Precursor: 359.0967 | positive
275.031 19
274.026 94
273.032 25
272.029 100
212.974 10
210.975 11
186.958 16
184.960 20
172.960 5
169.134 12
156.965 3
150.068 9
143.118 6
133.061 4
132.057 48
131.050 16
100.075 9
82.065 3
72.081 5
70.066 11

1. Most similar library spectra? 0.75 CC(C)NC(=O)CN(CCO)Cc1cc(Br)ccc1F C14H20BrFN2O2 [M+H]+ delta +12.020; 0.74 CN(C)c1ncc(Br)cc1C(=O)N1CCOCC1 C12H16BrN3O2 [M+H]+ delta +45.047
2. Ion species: [M+H]+
3. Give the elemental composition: C15H23BrN2O3
4. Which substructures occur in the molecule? amide; alcohol; tertiary amine; benzene ring; aryl bromide
5. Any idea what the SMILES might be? CC(C)NC(=O)CN(C)CC(O)COc1cccc(Br)c1
6. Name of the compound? 2-{[3-(3-bromophenoxy)-2-hydroxypropyl](methyl)amino}-N-(propan-2-yl)acetamide
7. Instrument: Bruker timsTOF Pro 2
8. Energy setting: 40 eV
9. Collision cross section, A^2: 181.1
